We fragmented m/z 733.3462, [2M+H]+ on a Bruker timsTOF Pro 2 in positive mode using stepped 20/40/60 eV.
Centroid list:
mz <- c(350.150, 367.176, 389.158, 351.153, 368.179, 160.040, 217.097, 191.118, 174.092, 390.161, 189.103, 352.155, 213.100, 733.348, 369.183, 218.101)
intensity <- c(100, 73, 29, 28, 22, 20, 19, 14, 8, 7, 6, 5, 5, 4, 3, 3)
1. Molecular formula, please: C20H22N4O3
2. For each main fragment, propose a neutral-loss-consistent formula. 367.176 C20H23N4O3+, 350.150 C20H20N3O3+, 217.097 C12H13N2O2+, 191.118 C11H15N2O+, 189.103 C11H13N2O+, 174.092 C11H12NO+, 160.040 C9H6NO2+
3. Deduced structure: C(N)(=O)c1cc(NC(=O)N2CCc3c(cccc3NC(C)=O)C2)ccc1C
4. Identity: N-(3-carbamoyl-4-methylphenyl)-5-acetamido-1,2,3,4-tetrahydroisoquinoline-2-carboxamide
